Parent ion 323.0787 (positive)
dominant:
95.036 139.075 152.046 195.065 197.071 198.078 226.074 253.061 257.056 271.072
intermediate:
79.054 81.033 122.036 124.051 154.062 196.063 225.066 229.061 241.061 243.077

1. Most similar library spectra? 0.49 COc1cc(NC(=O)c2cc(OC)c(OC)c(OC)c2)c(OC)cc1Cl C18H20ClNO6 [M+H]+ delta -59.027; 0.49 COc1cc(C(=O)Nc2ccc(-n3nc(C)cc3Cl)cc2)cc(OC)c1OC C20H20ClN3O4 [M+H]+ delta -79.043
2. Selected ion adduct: [M+H]+
3. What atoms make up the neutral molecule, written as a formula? C15H15ClN2O4
4. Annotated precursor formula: C15H16ClN2O4+
5. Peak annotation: 257.056 C13H9N2O4+; 226.074 C13H10N2O2+; 195.065 C10H11O4+
6. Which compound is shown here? N-(6-chloro-2-pyridinyl)-3,4,5-trimethoxybenzamide
7. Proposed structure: COc1cc(C(=O)Nc2cccc(Cl)n2)cc(OC)c1OC
8. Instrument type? Orbitrap ID-X
9. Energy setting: 60% (normalized)
